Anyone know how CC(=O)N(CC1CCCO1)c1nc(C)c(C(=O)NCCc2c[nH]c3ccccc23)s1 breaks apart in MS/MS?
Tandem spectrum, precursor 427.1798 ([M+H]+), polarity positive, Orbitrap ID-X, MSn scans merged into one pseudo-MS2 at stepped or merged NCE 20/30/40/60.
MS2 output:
mz: [43.0178, 44.9793, 67.0541, 70.9949, 71.9901, 77.0384, 85.0646, 95.0490, 103.0541, 113.0167, 130.0650, 131.0683, 141.0115, 225.0691, 267.0793, 385.1691]
i: [13, 14, 11, 18, 23, 22, 17, 11, 12, 10, 46, 34, 54, 100, 21, 11]
